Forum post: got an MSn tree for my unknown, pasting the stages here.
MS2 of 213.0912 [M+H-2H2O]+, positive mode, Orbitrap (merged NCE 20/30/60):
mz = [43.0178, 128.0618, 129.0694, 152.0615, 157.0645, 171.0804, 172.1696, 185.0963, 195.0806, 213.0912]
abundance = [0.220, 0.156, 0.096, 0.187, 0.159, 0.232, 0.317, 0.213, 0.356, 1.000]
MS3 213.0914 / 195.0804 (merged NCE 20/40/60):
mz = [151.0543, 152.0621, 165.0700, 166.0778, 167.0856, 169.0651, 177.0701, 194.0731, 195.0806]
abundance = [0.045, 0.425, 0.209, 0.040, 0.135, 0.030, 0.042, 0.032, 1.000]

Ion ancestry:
C14H13O2+, minus H2O gives C14H11O+
formula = C14H16O4
smiles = CC(=O)CCCC1Cc2cccc(O)c2C(=O)O1
name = 3-(4-Oxopentyl)-8-hydroxy-3,4-dihydro-1H-2-benzopyran-1-one
